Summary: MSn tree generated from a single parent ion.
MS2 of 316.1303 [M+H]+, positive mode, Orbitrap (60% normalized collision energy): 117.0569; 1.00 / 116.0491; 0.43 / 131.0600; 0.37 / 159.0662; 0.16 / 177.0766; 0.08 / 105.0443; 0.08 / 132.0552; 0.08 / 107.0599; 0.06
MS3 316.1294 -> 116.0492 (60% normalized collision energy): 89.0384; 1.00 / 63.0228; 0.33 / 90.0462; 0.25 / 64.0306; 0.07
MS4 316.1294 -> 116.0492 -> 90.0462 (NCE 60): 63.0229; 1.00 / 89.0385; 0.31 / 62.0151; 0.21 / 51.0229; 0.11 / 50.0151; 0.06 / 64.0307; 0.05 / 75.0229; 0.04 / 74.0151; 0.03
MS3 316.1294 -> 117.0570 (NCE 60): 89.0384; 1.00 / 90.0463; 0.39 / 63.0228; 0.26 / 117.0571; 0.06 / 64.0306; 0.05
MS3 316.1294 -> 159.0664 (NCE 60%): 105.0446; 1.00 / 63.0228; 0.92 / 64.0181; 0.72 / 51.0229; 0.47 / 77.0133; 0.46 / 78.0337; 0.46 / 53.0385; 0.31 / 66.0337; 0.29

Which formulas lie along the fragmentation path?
C17H14N7+ -(C9H8N6)-> C8H6N+ -(CN)-> C7H6+
C17H14N7+ -(C9H7N6)-> C8H7N+
Q: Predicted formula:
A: C17H13N7
Q: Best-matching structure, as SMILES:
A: Cn1nccc1-c1ccnc2nc(-c3c[nH]c4ccccc34)nn12
